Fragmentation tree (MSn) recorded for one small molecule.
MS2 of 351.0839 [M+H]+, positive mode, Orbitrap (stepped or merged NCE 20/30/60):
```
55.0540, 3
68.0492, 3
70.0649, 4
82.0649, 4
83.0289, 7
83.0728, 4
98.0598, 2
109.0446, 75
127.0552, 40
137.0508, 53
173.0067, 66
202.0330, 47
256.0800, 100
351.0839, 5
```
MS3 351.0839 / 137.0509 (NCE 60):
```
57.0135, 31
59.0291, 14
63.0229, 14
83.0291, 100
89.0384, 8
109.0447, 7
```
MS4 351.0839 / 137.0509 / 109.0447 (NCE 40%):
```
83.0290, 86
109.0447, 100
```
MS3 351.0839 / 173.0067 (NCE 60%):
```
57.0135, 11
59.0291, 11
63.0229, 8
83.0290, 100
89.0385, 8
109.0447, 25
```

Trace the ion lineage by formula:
C13H20FN2O4S2+, minus C6H14N2O2S gives C7H6FO2S+
{"formula": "C13H19FN2O4S2", "smiles": "Cc1ccc(S(=O)(=O)N2CCCC(NS(C)(=O)=O)C2)cc1F"}
